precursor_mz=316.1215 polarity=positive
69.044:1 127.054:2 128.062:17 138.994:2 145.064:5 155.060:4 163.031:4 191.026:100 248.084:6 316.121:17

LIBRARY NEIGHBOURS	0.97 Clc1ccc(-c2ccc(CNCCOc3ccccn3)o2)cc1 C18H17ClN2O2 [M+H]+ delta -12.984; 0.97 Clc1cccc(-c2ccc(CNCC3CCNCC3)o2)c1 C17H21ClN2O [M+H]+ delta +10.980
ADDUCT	[M+H]+
NEUTRAL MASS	315.1138
FORMULA	C17H18ClN3O
RDBE	10
GROUPS	secondary amine, benzene ring, furan, imidazole, aryl chloride
SMILES	Clc1cccc(-c2ccc(CNCCCn3ccnc3)o2)c1
INSTRUMENT	Orbitrap ID-X
COLLISION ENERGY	NCE 20/30/60 merged
